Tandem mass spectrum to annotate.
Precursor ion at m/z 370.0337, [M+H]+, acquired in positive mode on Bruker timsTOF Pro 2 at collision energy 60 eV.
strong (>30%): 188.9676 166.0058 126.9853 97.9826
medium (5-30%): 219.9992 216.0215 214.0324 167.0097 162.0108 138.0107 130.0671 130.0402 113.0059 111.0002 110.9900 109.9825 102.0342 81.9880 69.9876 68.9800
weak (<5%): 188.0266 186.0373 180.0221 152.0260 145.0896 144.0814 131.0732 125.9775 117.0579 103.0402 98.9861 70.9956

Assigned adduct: [M+H]+. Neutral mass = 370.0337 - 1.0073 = 369.0264 Da.
Searched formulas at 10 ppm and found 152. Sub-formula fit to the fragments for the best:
C14H10ClF2N5OS +0.4 ppm, 100%
C13H10F2N5O2PS +0.9 ppm, 100%
C16H16ClNO3S2 +1.1 ppm, 99%
C15H16NO4PS2 +1.6 ppm, 100%
C10H11F3N5O3PS -2.2 ppm, 100%
Same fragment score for C16H16ClNO3S2 and C15H16NO4PS2; reported formula C16H16ClNO3S2 (error +1.1 ppm, RDBE 9).
Assigned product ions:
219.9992 C11H7ClNS+, loss of C5H10O3S
214.0324 C12H8NOS+, loss of C4H9ClO2S
188.9676 C6H5O3S2+, loss of C10H12ClN
166.0058 C8H5ClNO+, loss of C8H12O2S2
162.0108 C9H5ClN+, loss of C7H12O3S2
138.0107 C7H5ClN+, loss of C9H12O3S2
113.0059 C5H5OS+, loss of C11H12ClNO2S
110.9900 C5H3OS+, loss of C11H14ClNO2S
102.0342 C7H4N+, loss of C9H13ClO3S2
Our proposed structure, CS(=O)(=O)c1ccc(C(=O)N2CCCCc3cc(Cl)ccc32)s1, matches the formula C16H16ClNO3S2.
